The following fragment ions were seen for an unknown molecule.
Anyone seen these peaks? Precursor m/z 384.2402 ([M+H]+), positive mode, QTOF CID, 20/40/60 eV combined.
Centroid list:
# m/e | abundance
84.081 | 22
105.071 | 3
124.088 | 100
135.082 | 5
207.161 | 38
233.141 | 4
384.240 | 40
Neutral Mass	383.2321
Precursor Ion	C21H30N5O2+
Fragments	233.141 C12H17N4O+, 207.161 C11H19N4+, 135.082 C9H11O+, 124.088 C6H10N3+, 84.081 C5H10N+
Diagnostic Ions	84.081 = tetrahydropyridinium (piperidine type)
Formula	C21H29N5O2
Smiles	COc1cc(C)ccc1CNC(=O)N1CCCCC1c1nnc2n1CCCC2
